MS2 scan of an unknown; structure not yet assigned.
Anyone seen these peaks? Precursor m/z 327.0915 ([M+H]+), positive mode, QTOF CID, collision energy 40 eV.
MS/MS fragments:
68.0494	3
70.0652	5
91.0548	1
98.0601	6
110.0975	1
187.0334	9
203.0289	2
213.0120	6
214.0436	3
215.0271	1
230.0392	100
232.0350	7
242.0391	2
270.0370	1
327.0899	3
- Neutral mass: 326.0837
- Elemental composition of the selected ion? C16H15N4O2S+
- Annotate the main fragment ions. 230.0392 C11H8N3OS+, 214.0436 C11H8N3S+, 213.0120 C11H5N2OS+, 98.0601 C5H8NO+, 70.0652 C4H8N+, 68.0494 C4H6N+
- Deduce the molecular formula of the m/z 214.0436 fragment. C11H8N3S+
- Which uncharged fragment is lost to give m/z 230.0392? C5H7NO
- Which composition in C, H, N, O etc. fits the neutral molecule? C16H14N4O2S
- DBE: 12
- Predicted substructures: amide, benzene ring, pyrimidine
- Proposed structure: C(=O)(Cn1cnc2c(-c3ccccc3)nsc2c1=O)NCC=C
